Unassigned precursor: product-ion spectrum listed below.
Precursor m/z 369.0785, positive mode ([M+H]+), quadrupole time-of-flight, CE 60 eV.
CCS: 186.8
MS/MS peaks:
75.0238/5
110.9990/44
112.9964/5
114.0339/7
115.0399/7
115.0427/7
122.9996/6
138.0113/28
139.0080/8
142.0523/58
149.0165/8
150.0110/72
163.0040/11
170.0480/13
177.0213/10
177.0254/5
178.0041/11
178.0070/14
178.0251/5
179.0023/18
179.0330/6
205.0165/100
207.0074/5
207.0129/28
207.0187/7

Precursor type [M+H]+; M(neutral) = 369.0785 - 1.0073 = 368.0712 Da.
The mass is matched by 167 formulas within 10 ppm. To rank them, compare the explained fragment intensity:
C13H11ClF2N8O 0.0 ppm, 100%
C14H14F5N2O2P -0.2 ppm, 100%
C15H17ClN4O3S +0.6 ppm, 97%
Both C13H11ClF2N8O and C15H17ClN4O3S rationalize the MS/MS pattern to the same extent, and the correct formula is C15H17ClN4O3S (+0.6 ppm, RDBE 9).
Product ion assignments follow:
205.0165 C10H6ClN2O+, loss of C5H12N2O2S
177.0213 C9H6ClN2+, loss of C6H12N2O3S
110.9990 C6H4Cl+, loss of C9H14N4O3S
75.0238 C6H3+, loss of C9H15ClN4O3S
This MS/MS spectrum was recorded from CS(=O)(=O)NC1CCN(C(=O)c2cnn(-c3ccc(Cl)cc3)c2)C1, which has the formula C15H17ClN4O3S.
